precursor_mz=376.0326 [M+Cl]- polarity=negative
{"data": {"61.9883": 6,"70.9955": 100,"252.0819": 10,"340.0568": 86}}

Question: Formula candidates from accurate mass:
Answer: C17H12FN3O2S (-0.7 ppm), C8H14F2N7O2PS (-1.0 ppm), C14H16ClF4NS (+1.1 ppm), C25H8FN (-2.6 ppm); 49 CHNOPSFCl formulas within 5 ppm
Question: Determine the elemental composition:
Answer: C17H12FN3O2S
Question: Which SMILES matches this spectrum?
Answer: Cc1nnsc1C(=O)Nc1ccc(C(=O)c2ccc(F)cc2)cc1
Question: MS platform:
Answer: Orbitrap ID-X
Question: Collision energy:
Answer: NCE 15/20/60 merged
